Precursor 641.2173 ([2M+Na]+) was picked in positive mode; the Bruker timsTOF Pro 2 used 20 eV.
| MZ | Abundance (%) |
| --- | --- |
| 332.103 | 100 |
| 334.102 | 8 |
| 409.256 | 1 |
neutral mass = 309.1147
formula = C14H19N3O3S
